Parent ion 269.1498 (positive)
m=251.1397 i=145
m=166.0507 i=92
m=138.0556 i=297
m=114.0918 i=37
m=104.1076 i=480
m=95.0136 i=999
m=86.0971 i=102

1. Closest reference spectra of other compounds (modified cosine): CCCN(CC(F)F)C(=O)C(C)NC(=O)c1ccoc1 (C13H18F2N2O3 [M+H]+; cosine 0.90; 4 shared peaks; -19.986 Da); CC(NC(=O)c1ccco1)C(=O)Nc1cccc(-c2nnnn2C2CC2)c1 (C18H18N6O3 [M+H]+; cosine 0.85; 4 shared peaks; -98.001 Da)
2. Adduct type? [M+H]+
3. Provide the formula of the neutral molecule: C13H20N2O4
4. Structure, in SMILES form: CCCN(CCO)C(=O)C(C)NC(=O)c1ccoc1
5. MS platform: Bruker timsTOF Pro 2
6. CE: stepped 20/40/60 eV
7. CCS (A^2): 160.0
